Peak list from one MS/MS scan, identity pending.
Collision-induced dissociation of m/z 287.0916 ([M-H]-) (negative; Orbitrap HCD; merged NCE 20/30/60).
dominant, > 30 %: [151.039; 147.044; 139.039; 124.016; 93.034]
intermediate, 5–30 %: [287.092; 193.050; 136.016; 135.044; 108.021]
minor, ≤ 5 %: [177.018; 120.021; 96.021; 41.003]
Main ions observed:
147.044 C9H7O2-; 139.039 C7H7O3-; 93.034 C6H5O-
Formula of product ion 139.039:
C7H7O3-
What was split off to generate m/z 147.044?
C7H8O3
Top-ranked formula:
C16H16O5
Substructure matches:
ketone, phenol, methoxy, benzene ring
Can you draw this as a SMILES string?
COc1cc(O)cc(O)c1CCC(=O)c1ccc(O)cc1
Common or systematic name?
Loureirin D
Taxonomic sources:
Dracaena cochinchinensis
